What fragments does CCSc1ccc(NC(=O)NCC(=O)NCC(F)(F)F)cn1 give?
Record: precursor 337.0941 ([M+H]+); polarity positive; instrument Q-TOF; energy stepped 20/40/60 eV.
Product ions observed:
91.0294 4
119.0243 31
152.0041 3
153.0123 58
155.0083 3
181.0436 100
183.0407 5
337.0949 13
